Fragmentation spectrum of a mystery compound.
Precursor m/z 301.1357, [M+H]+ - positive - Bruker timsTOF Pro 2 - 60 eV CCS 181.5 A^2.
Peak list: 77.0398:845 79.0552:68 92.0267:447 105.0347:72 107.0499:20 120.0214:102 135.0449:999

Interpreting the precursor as [M+H]+ gives M = 301.1357 - 1.0073, i.e. 300.1284 Da.
Candidates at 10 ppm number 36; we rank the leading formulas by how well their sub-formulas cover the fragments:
C14H18F2N2O3 -0.4 ppm, 100%
C10H17FN8S +1.1 ppm, 100%
C18H21O2P +1.7 ppm, 100%
C17H17FN2O2 +3.4 ppm, 100%
C9H16N8O4 -3.4 ppm, 100%
Coverage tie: C17H17FN2O2 and C18H21O2P. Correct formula C17H17FN2O2, mass error +3.4 ppm, RDBE 10.
Interpreting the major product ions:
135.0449 C8H7O2+, loss of C9H11FN2; methylenedioxybenzyl or methoxybenzoyl
120.0214 C7H4O2+, loss of C10H14FN2
Bond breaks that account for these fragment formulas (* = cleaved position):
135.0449 *C(=O)c1ccccc1OC
120.0214 *Oc1ccccc1C(*)=O
Record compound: N-(5-fluoro-1,2,3,4-tetrahydroisoquinolin-6-yl)-2-methoxybenzamide [C17H17FN2O2] COc1ccccc1C(=O)Nc1ccc2c(c1F)CCNC2
